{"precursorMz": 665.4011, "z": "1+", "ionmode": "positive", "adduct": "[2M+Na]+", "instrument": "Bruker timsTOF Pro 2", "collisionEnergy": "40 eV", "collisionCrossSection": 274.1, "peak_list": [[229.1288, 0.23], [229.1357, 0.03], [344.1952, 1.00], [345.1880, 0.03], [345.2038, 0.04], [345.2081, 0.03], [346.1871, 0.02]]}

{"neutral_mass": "321.2052", "formula": "C17H27N3O3", "smiles": "C(CC)(CO)NC(=O)Nc1ncccc1OCC1CCCCC1"}
